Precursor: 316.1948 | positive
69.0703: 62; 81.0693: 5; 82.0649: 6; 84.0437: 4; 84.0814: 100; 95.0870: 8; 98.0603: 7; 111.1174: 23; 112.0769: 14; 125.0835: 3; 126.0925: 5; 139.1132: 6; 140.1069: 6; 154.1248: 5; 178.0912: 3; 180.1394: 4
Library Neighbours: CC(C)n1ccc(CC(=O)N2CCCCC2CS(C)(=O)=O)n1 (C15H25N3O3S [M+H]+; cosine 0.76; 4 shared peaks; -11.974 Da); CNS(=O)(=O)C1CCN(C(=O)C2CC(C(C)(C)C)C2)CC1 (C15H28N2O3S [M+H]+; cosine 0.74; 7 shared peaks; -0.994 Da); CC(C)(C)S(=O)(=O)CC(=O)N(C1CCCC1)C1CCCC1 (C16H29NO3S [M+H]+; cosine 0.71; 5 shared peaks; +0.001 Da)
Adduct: [M+H]+
Candidate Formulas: C11H24F3N5O2 (-2.2 ppm), C16H29NO3S (+2.2 ppm), C13H27F2NO5 (+5.7 ppm), C11H27F2N5OS (-9.2 ppm), C13H25N5O4 (-9.9 ppm); 14 CHNOPSFCl formulas within 10 ppm
Formula: C16H29NO3S
Groups: amide, sulfone, piperidine
Smiles: CCS(=O)(=O)C1CCN(C(=O)C2(C)CCCCCC2)CC1
Instrument: Bruker timsTOF Pro 2
Collision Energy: 60 eV
Ccs: 172.4
